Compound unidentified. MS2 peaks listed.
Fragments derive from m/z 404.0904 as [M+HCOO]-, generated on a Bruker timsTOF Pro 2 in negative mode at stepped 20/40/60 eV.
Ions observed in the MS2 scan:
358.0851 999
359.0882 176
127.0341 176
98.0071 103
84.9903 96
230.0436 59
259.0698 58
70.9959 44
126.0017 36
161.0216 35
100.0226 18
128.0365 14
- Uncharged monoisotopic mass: 359.0915
- Which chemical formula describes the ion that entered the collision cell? C16H17F3N3O4S-
- Which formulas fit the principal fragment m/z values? 358.0851 C15H15F3N3O2S-, 230.0436 C10H7F3NO2-, 127.0341 C5H7N2S-, 98.0071 C4H4NS-, 84.9903 CF3O-
- Deduce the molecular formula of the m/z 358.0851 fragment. C15H15F3N3O2S-
- Neutral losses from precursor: CH2O2 (formic acid from the adduct) to 358.0851
- Formula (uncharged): C15H16F3N3O2S
- Compute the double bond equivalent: 8
- Functional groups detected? urea, benzene ring, thiazole, trifluoromethyl
- Proposed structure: Cc1ncsc1CNC(=O)NC(C)c1ccc(OC(F)(F)F)cc1
